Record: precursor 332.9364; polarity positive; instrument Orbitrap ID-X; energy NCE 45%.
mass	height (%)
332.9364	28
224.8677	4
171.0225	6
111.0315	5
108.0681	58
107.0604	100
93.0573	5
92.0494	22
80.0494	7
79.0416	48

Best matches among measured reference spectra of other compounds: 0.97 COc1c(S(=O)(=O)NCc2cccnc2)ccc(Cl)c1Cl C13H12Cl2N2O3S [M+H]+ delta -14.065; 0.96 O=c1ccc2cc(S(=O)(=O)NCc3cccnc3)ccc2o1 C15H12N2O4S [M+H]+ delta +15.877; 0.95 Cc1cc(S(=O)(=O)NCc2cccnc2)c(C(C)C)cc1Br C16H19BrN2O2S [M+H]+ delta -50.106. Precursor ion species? [M+H]+. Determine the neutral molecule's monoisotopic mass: 331.9289. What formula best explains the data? C10H9BrN2O2S2. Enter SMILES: O=S(=O)(NCc1cccnc1)c1ccc(Br)s1. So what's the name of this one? 5-bromo-N-(3-pyridinylmethyl)-2-thiophenesulfonamide.
